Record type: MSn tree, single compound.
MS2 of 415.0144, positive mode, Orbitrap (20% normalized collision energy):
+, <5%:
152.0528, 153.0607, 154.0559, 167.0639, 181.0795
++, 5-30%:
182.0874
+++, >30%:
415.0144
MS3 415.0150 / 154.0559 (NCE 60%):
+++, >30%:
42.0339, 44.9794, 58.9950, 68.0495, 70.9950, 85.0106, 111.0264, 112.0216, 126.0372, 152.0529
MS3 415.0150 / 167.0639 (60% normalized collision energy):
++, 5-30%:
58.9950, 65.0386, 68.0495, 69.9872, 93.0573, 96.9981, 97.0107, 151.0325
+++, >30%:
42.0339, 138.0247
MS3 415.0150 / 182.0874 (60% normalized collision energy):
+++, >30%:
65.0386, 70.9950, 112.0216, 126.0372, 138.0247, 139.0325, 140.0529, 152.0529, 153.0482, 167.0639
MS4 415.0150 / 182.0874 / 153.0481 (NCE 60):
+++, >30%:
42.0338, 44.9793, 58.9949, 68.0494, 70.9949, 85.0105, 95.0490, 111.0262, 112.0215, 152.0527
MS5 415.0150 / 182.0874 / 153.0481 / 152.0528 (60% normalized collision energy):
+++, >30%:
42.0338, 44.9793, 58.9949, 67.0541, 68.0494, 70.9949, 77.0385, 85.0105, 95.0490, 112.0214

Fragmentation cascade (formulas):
C16H20BrN2O2S2+, minus C9H10BrO2S gives C7H10N2S+
C16H20BrN2O2S2+, minus C8H9BrO2S gives C8H11N2S+
C16H20BrN2O2S2+, minus C7H6BrO2S gives C9H14N2S+, minus C2H5 gives C7H9N2S+
Question: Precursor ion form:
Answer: [M+H]+
Question: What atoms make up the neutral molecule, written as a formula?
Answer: C16H19BrN2O2S2
Question: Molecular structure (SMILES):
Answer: Cc1ccc(Br)c(S(=O)(=O)N(C)C2CCCc3nc(C)sc32)c1
Question: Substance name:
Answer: 2-bromo-N,5-dimethyl-N-(2-methyl-4,5,6,7-tetrahydro-1,3-benzothiazol-7-yl)benzene-1-sulfonamide
